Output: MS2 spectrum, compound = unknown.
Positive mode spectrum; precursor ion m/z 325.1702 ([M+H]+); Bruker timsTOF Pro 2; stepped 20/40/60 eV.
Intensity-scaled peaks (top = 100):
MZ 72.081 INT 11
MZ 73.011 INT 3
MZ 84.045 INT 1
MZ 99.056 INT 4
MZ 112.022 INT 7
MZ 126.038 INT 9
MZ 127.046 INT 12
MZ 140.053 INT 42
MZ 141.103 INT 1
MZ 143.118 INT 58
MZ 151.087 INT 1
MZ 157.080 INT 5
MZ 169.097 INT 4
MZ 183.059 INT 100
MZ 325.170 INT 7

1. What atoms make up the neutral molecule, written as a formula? C15H24N4O2S
2. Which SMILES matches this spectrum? Cc1csc(C(C)CNC(=O)NC2CCN(C(C)C)C2=O)n1
